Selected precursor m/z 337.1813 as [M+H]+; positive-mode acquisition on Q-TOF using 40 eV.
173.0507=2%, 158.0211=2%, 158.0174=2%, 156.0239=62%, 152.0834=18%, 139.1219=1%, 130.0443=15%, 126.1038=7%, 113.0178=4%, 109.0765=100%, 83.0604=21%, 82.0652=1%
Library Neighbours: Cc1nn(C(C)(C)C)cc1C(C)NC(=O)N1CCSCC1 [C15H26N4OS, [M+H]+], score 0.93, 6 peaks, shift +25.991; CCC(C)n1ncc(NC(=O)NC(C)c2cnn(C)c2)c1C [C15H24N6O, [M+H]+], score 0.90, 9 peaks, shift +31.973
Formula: C15H24N6OS
Precursor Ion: C15H25N6OS+
Smiles: N(C(=O)NC(C)c1cn(C(C)(C)C)nc1C)c1nnc(CC)s1
